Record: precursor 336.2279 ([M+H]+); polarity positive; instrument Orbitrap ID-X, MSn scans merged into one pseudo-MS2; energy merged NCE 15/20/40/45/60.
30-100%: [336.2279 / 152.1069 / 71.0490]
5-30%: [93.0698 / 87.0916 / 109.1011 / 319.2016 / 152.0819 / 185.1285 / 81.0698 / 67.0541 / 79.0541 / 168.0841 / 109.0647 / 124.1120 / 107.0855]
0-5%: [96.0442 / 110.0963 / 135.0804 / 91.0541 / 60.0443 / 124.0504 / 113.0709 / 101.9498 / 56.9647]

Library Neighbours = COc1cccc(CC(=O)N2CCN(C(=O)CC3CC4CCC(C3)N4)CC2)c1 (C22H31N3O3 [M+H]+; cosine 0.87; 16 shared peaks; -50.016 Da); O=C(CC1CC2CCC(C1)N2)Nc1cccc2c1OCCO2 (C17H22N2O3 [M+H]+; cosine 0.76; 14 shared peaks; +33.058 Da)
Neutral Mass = 335.2209
Candidate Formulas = C18H29N3O3 (-0.8 ppm), C12H30N7O2P (+2.3 ppm), C18H32ClF2N (+4.4 ppm); 8 CHNOPSFCl formulas within 5 ppm
Formula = C18H29N3O3
Fragments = 152.1069 C9H14NO+, 93.0698 C7H9+, 71.0490 C4H7O+
Smiles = O=C(CC1CC2CCC(C1)N2)N1CCN(C(=O)C2CCCO2)CC1
